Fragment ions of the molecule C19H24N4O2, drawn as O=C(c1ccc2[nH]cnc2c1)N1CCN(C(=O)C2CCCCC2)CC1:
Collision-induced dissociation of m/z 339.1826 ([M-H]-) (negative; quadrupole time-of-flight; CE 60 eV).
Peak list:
peakList <- data.frame(m_z = c(115.0305, 116.0378, 130.0537, 142.0419, 172.0520, 184.0515, 185.0586, 186.0671, 200.0831, 227.0939, 229.1080, 339.1832),
  intensity = c(16, 80, 13, 7, 18, 18, 23, 12, 6, 100, 10, 9))
